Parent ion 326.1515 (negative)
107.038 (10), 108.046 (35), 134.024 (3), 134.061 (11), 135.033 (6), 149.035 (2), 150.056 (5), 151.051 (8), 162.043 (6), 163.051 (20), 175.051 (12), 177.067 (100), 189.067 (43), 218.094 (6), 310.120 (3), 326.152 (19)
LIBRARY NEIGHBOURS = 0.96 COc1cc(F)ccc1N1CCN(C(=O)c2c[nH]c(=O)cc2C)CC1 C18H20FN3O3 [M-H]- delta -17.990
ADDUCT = [M-H]-
CANDIDATE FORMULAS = C18H21N3O3 (+1.5 ppm), C10H26ClN7OS (-6.2 ppm), C18H24ClF2N (+6.9 ppm); 36 CHNOPSFCl formulas within 10 ppm
FORMULA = C18H21N3O3
SMILES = COc1ccccc1N1CCN(C(=O)c2c[nH]c(=O)cc2C)CC1
INSTRUMENT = Bruker timsTOF Pro 2
COLLISION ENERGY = 40 eV
CCS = 188.4
